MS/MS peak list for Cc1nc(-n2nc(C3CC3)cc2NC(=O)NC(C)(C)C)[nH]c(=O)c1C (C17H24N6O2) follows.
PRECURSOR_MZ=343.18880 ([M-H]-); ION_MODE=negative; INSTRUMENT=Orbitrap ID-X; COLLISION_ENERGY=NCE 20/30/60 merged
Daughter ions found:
137.05921:6 138.06697:47 148.05133:28 150.06705:3 203.09340:12 244.11965:100 270.09901:76 343.18845:4
